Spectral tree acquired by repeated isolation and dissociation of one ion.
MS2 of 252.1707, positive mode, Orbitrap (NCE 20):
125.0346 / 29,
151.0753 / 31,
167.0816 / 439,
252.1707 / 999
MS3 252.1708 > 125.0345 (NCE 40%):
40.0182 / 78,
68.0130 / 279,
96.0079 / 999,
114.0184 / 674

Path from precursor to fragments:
C13H22N3O2+ -(C8H17N)-> C5H5N2O2+
1. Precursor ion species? [M+H]+
2. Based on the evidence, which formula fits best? C13H21N3O2
3. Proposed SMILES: C(NC(=O)c1cocn1)C(C)CN1CCCCC1
